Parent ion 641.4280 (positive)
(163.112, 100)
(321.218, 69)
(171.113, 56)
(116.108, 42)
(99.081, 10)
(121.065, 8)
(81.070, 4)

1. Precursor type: [2M+H]+
2. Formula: C18H28N2O3
3. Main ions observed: 321.218 C18H29N2O3+; 171.113 C8H15N2O2+; 163.112 C11H15O+; 121.065 C8H9O+; 116.108 C6H14NO+; 99.081 C6H11O+; 81.070 C6H9+
4. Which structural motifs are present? urea, benzene ring
5. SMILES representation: CCCOc1ccc(CNC(=O)NC2CCCOCC2)c(C)c1
6. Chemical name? 3-[(2-methyl-4-propoxyphenyl)methyl]-1-(oxepan-4-yl)urea
7. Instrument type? Bruker timsTOF Pro 2
8. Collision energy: 40 eV
9. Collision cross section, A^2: 265.8
